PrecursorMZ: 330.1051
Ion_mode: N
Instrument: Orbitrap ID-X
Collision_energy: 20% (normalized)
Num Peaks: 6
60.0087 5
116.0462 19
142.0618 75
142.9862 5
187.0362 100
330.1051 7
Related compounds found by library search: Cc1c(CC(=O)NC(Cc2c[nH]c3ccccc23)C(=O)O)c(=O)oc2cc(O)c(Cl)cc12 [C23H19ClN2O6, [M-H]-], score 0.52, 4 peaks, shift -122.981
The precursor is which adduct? [M-H]-
Candidate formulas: C11H23ClFN3O3S (-2.7 ppm), C12H21N5O2S2 (-3.9 ppm), C12H27ClNO3PS (-4.2 ppm), C10H15F2N9S (-4.7 ppm), C13H27Cl2NO2S (-4.8 ppm); 32 CHNOPSFCl formulas within 5 ppm
Which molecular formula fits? C12H21N5O2S2
What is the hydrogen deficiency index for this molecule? 5
Which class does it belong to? Azoles / Thiazoles
Structure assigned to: Axid Ar
Structure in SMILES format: CNC(=C[N+](=O)[O-])NCCSCc1csc(CN(C)C)n1
